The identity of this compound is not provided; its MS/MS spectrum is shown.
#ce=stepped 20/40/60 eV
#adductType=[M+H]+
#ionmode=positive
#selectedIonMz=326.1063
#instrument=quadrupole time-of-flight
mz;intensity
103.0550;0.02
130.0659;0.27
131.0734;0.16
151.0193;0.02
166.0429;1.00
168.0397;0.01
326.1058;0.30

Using [M+H]+, the arithmetic 326.1063 - 1.0073 gives 325.0990 Da for M.
Filtering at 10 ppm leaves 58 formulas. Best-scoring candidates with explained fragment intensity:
C14H17FN3O3P -0.4 ppm, 100%
C13H13F2N5O3 +1.2 ppm, 100%
C11H15F4N5S +1.8 ppm, 100%
C18H16ClN3O +2.6 ppm, 99%
C8H14ClF2N9O +3.8 ppm, 100%
Fragment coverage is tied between C18H16ClN3O and C13H13F2N5O3; the assignment is C18H16ClN3O (+2.6 ppm, RDBE 12).
My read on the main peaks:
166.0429 C9H9ClN+, loss of C9H8N2O
131.0734 C9H9N+, loss of C9H8ClN2O
130.0659 C9H8N+, loss of C9H9ClN2O
Which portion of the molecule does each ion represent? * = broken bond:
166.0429 *CN1CCc2c(Cl)cccc21
131.0734 *CN1CCc2c(*)cccc21
130.0659 *CN1CCc2c(*)cccc21
Assigned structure Cn1c(CN2CCc3c(Cl)cccc32)nc2ccccc2c1=O; molecular formula C18H16ClN3O.
